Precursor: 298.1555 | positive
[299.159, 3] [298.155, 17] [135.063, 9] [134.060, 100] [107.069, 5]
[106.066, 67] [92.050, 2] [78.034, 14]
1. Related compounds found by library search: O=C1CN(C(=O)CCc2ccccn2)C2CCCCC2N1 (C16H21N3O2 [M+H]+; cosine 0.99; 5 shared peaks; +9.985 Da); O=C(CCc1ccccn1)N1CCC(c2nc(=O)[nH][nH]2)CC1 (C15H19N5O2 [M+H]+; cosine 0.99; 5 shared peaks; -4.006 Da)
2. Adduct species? [M+H]+
3. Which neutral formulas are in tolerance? C12H22F3N3S (-1.4 ppm), C11H25Cl2N5 (-1.6 ppm), C17H19N3O2 (+1.7 ppm), C15H24NO3P (-3.9 ppm), C16H24ClNO2 (-4.5 ppm); 23 CHNOPSFCl formulas within 10 ppm
4. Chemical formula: C17H19N3O2
5. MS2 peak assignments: 134.060 C8H8NO+, 106.066 C7H8N+, 78.034 C5H4N+
6. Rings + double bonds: 10
7. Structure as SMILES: C1COC(c2cccnc2)C1NC(=O)CCc1ccccn1
8. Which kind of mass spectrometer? Bruker timsTOF Pro 2
9. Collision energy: 20/40/60 eV combined
10. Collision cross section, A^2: 165.1
